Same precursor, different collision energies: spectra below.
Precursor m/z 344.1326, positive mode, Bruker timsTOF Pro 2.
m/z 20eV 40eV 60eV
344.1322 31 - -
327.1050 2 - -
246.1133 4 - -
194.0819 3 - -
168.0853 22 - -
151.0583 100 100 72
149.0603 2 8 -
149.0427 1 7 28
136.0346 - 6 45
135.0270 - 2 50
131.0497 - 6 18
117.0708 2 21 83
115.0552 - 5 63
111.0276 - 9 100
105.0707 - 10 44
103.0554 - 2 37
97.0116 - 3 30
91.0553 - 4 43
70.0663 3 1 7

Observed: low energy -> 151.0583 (C9H11S+) base peak; high energy -> 111.0276 (C6H7S+) base peak.
1. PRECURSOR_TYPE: [M+H]+
2. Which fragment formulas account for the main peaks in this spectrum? 168.0853 C9H14NS+, 151.0583 C9H11S+, 149.0427 C9H9S+, 136.0346 C8H8S+, 135.0270 C8H7S+, 131.0497 C9H7O+, 117.0708 C9H9+, 115.0552 C9H7+
3. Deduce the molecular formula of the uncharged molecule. C19H21NO3S
4. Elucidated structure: Cc1ccc(C2CCCN2C(=O)CCc2ccc(C(=O)O)cc2)s1
